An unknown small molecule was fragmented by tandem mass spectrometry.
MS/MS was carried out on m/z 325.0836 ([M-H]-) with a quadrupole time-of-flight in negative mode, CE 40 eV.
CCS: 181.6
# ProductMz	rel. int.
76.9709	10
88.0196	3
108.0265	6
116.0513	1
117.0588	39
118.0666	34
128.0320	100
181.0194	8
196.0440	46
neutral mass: 326.0901
precursor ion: C15H15F2N2O2S-
fragments: 196.0440 C9H10NO2S-; 128.0320 C6H4F2N-; 118.0666 C8H8N-; 117.0588 C8H7N-; 88.0196 C6H2N-; 76.9709 CHO2S-
formula: C15H16F2N2O2S
rdbe: 8
groups: aniline nitrogen; sulfonamide; benzene ring; aryl fluoride
smiles: CC(Nc1ccc(F)c(F)c1)c1ccc(NS(C)(=O)=O)cc1
